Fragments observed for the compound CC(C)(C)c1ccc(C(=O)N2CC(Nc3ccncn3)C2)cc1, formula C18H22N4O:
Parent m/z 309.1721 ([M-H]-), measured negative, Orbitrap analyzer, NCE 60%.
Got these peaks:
41.9980 ... 23 (CNO-) / 67.0295 ... 4 (C3H3N2-) / 93.0451 ... 20 (C5H5N2-) / 94.0404 ... 100 / 118.0405 ... 3 (C6H4N3-) / 120.0560 ... 26 / 175.1120 ... 9 (C12H15O-) / 176.1072 ... 3 / 202.1228 ... 9 (C13H16NO-)
